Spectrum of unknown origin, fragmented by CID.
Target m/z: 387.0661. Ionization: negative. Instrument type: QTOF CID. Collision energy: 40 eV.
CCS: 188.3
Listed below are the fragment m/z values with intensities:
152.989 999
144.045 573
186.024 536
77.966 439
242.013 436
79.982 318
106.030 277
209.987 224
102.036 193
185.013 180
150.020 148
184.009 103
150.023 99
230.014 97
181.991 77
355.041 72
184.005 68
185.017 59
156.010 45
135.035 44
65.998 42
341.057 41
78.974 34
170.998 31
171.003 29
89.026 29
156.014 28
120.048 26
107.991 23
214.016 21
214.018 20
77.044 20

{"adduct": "[M-H]-", "precursor_ion": "C18H15N2O6S-", "formula": "C18H16N2O6S", "rdbe": "12", "groups": "ester, methoxy, sulfonamide, benzene ring", "smiles": "COc1ccc(C(=O)OCc2ncc(-c3ccccc3)o2)cc1S(N)(=O)=O"}
